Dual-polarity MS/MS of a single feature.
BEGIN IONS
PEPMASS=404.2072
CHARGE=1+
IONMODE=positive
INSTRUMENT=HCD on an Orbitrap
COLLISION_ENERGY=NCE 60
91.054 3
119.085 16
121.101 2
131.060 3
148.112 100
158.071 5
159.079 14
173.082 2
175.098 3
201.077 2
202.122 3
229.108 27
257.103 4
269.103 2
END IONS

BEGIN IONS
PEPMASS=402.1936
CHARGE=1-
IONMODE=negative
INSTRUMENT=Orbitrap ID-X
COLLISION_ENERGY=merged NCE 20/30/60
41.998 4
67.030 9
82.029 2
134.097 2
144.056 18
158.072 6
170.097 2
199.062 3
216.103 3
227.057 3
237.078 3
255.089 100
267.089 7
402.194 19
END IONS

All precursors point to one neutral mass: 403.1999 from 404.2072 as [M+H]+, 403.2009 from 402.1936 as [M-H]-.
Formula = C23H25N5O2
Fragments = from the [M+H]+ precursor, 229.108 C12H13N4O+, 159.079 C9H9N3+, 158.071 C9H8N3+, 148.112 C10H14N+, 119.085 C9H11+
Smiles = C1(=O)CC(C(=O)NCc2ccnc(-n3ccnc3)c2)CN1c1c(C)cc(C)cc1C
